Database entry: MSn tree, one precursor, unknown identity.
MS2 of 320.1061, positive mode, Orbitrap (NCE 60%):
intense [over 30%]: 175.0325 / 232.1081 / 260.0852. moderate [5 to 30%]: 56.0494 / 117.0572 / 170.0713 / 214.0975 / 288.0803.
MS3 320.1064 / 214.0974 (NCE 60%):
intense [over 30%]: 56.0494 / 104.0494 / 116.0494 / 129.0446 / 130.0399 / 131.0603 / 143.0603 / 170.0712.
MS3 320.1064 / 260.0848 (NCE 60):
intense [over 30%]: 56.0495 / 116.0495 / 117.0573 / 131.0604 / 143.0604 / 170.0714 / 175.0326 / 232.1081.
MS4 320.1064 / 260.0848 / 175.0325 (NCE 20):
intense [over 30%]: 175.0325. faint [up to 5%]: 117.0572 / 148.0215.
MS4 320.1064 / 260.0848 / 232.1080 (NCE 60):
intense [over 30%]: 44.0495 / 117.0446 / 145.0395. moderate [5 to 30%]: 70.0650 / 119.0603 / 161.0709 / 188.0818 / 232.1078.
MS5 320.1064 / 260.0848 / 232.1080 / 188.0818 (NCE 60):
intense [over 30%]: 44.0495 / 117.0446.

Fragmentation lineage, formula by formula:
C15H18N3O3S+, minus C3H6O2S gives C12H12N3O+
C15H18N3O3S+, minus C2H4O2 gives C13H14N3OS+, minus C4H7NO gives C9H7N2S+
Question: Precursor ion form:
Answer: [M+H]+
Question: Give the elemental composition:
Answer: C15H17N3O3S
Question: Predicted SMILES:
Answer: COC(=O)CSc1nc(N2CCOCC2)c2ccccc2n1
